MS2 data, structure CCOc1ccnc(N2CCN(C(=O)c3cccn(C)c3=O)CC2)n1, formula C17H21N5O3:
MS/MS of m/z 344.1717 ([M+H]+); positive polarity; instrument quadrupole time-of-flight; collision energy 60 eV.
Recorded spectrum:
78.034 (12), 80.050 (10), 106.029 (4), 108.045 (16), 135.056 (4), 136.040 (100)
CCS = 177.2
